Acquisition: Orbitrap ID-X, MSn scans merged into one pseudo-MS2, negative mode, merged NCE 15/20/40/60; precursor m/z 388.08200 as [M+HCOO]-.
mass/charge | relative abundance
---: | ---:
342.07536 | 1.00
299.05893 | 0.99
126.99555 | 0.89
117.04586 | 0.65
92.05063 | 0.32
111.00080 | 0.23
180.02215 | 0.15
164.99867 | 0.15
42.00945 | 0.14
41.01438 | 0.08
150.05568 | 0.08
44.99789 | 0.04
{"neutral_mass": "343.0836", "candidate_formulas": "C16H14ClN5O2 (+0.6 ppm), C11H19F2N3O3S2 (+0.6 ppm), C7H15F5N5O3P (+1.5 ppm), C11H14ClF4N5O (+4.4 ppm), C11H22NO7PS (-4.8 ppm); 44 CHNOPSFCl formulas within 5 ppm", "formula": "C16H14ClN5O2", "fragments": "342.07536 C16H13ClN5O2-, 180.02215 C9H7ClNO-, 164.99867 C8H4ClNO-, 150.05568 C8H8NO2-, 126.99555 C6H4ClO-, 111.00080 C6H4Cl-", "neutral_losses": "CH2O2 (formic acid from the adduct) to 342.07536", "smiles": "O=C(COc1ccc(Cl)cc1)NCc1nnnn1-c1ccccc1"}
